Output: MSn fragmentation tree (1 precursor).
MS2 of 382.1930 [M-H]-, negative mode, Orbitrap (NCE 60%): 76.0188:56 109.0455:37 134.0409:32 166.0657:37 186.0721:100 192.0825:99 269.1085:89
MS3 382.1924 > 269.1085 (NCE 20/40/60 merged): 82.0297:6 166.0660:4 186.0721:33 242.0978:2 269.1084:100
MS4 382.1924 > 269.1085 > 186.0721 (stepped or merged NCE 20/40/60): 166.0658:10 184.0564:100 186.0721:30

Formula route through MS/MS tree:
C22H25FN3O2- -(C3H12FNO2)-> C19H13N2-
Molecular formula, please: C22H26FN3O2
What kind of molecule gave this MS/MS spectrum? Phenylpyridines
Putative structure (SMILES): Cc1c(F)cc(C(=O)NC2CC2)cc1-c1ccc(C(=O)NCC(C)(C)C)cn1
Annotated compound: Losmapimod
